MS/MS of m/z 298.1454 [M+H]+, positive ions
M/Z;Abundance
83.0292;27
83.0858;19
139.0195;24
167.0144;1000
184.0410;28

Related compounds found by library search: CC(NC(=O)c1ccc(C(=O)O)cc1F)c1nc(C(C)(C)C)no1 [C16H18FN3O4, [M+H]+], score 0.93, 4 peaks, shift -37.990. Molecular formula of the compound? C15H20FNO4. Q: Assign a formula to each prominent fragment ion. 167.0144 C8H4FO3+. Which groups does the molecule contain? carboxylic acid; amide; methoxy; benzene ring; aryl fluoride. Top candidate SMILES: c1(F)cc(C(=O)O)ccc1C(=O)NCC(OC)C(C)(C)C. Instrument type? Bruker timsTOF Pro 2. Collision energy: 40 eV. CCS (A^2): 168.9.
